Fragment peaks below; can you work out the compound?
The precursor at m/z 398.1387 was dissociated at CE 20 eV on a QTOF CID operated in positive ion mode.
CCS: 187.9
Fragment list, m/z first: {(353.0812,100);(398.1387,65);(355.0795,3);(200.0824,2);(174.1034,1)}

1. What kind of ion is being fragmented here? [M+H]+
2. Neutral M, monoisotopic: 397.1306
3. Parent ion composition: C20H21ClN5O2+
4. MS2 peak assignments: 353.0812 C18H14ClN4O2+
5. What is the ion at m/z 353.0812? C18H14ClN4O2+
6. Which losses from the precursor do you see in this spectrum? C2H7N (dimethylamine or ethylamine) to 353.0812
7. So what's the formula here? C20H20ClN5O2
8. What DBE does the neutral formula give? 13
9. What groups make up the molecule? amide; benzene ring; pyridine; pyrazole; aryl chloride
10. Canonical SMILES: CCc1c(C(=O)Nc2ccc(Cl)c(C(=O)N(C)C)c2)cnn1-c1ccccn1
11. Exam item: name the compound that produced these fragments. N-[4-chloro-3-(dimethylcarbamoyl)phenyl]-5-ethyl-1-(pyridin-2-yl)-1H-pyrazole-4-carboxamide
